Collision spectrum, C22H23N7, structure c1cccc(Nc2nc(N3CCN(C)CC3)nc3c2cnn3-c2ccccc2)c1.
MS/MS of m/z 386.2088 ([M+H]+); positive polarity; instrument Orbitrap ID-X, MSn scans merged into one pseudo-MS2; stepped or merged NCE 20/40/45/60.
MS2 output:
77.0385=11; 95.0491=11; 141.0447=7; 244.0868=51; 286.1087=19; 287.1291=11; 329.1508=100; 386.2089=78
